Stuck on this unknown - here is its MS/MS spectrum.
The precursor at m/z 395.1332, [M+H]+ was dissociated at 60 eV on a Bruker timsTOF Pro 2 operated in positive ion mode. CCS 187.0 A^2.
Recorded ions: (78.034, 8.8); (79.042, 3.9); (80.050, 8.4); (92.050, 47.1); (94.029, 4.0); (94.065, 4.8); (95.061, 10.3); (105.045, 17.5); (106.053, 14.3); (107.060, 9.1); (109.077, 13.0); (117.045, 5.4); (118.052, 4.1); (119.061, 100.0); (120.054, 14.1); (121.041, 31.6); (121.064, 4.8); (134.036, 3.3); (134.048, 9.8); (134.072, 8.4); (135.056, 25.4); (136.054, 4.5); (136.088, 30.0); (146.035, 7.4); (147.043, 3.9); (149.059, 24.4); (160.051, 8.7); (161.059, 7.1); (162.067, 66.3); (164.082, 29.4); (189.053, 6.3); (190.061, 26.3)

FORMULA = C18H17F3N4O3
SMILES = Cn1nc(-c2ccco2)cc1NC(=O)NCc1cccc(OCC(F)(F)F)c1
